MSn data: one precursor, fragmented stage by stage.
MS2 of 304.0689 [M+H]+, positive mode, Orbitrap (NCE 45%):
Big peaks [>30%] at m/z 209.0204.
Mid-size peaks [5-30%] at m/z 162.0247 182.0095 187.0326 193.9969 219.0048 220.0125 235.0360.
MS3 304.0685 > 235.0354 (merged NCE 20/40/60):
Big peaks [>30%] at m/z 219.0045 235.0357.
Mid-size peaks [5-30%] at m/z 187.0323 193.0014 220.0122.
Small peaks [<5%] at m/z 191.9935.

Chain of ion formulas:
C13H14N5S2+ -(C2H3N3)-> C11H11N2S2+
1. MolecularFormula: C13H13N5S2
2. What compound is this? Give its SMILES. CSc1cccc2sc(N3CC(n4nccn4)C3)nc12
3. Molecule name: 4-(methylsulfanyl)-2-[3-(2H-1,2,3-triazol-2-yl)azetidin-1-yl]-1,3-benzothiazole
